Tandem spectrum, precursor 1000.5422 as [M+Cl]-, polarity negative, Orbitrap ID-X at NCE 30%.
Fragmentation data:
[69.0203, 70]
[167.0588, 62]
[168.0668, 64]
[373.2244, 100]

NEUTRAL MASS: 965.5725
PRECURSOR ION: C52H79ClN5O12-
FRAGMENTS: 69.0203 CHN4-
FORMULA: C52H79N5O12
RDBE: 16
GROUPS: lactone, lactam, ketone, alcohol, methoxy, piperidine
NAME: 42-(2-Tetrazolyl)rapamycin
SMILES: COC1CC2CCC(C)C(O)(O2)C(=O)C(=O)N2CCCCC2C(=O)OC(C(C)CC2CCC(n3ncnn3)C(OC)C2)CC(=O)C(C)C=C(C)C(O)C(OC)C(=O)C(C)CC(C)C=CC=CC=C1C
